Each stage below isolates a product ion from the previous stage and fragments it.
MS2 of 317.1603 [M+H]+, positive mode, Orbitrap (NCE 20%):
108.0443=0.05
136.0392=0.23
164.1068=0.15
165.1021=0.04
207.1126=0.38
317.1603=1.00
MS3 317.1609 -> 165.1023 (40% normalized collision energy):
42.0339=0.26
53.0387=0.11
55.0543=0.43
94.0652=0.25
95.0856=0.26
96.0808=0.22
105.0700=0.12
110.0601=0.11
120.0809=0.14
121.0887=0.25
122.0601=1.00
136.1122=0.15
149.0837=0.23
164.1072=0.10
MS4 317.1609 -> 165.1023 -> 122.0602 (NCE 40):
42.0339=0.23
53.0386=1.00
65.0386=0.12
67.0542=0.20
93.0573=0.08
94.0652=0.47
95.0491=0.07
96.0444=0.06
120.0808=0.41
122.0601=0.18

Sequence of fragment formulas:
C16H21N4O3+ -(C7H8N2O2)-> C9H13N2O+ -(C2H5N)-> C7H8NO+
- Which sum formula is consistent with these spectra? C16H20N4O3
- What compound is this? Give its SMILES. c1(=O)cccc(C(=O)NC(c2nc(C3CC3)no2)C(C)C)n1C
